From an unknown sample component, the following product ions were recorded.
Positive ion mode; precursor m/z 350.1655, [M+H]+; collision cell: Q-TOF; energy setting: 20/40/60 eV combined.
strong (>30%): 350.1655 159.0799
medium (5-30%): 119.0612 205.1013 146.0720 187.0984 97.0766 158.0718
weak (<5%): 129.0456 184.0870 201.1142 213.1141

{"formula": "C16H23N5O2S", "groups": "tertiary amine, aniline nitrogen, sulfonamide, benzene ring, piperazine, pyrimidine", "smiles": "CCCS(=O)(=O)N1CCN(Cc2nc(N)c3ccccc3n2)CC1"}
